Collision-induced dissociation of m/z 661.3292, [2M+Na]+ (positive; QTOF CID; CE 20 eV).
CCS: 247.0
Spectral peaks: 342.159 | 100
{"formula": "C17H22FN3O2", "fragments": "342.159 C17H22FN3NaO2+"}
